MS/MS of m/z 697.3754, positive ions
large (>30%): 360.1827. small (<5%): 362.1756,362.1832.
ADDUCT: [2M+Na]+
NEUTRAL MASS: 337.1936
FORMULA: C16H27N5OS
FRAGMENTS: 360.1827 C16H27N5NaOS+
INSTRUMENT: Bruker timsTOF Pro 2
COLLISION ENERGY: 20 eV
CCS: 259.5
